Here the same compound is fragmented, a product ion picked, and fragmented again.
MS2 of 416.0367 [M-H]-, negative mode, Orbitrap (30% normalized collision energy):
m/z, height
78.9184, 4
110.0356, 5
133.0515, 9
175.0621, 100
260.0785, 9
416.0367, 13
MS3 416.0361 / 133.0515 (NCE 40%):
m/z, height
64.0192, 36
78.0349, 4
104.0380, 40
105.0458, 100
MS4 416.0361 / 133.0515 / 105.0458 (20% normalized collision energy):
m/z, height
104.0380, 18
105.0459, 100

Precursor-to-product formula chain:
C17H15BrN5O3-, minus C11H10BrNO3 gives C6H5N4-, minus N2 gives C6H5N2-
Q: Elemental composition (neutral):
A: C17H16BrN5O3
Q: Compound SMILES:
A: O=c1ccc(-n2ncc(C(=O)NCC(O)c3cccc(Br)c3)c2C)n[nH]1
